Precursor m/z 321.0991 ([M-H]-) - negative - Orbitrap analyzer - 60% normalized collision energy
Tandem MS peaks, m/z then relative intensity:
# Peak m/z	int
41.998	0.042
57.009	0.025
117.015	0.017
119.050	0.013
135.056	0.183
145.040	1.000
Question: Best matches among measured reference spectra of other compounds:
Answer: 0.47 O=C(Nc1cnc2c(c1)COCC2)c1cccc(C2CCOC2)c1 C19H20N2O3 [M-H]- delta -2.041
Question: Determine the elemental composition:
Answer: C17H14N4O3
Question: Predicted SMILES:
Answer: c1nc2ccccc2c(=O)n1CC(=O)NNC(=O)c1ccccc1
